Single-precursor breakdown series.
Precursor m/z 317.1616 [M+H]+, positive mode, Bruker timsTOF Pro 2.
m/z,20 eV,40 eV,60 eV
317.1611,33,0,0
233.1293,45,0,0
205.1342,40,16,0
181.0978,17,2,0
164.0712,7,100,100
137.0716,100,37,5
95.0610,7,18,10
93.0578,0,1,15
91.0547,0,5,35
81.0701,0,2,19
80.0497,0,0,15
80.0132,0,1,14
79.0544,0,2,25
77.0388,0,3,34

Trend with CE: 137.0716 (C7H9N2O+) dominant early, 164.0712 (C9H10NO2+) dominant late.
1. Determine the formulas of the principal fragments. 233.1293 C13H17N2O2+, 205.1342 C12H17N2O+, 181.0978 C9H13N2O2+, 164.0712 C9H10NO2+, 137.0716 C7H9N2O+, 95.0610 C5H7N2+, 93.0578 C6H7N+, 80.0497 C5H6N+
2. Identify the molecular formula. C16H20N4O3
3. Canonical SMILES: Cc1nc(C2(NC(=O)c3noc4c3CCCCC4)CCC2)no1
